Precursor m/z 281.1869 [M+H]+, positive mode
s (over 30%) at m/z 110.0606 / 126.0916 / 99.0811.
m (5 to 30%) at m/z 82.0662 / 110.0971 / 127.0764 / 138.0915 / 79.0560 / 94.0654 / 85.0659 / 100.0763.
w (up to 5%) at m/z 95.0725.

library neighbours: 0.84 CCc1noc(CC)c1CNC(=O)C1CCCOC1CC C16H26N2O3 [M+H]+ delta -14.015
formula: C15H24N2O3
groups: amide
smiles: CCc1noc(CC)c1CNC(=O)C1CCCOC1C
instrument: Bruker timsTOF Pro 2
collision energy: 40 eV
ccs: 169.1
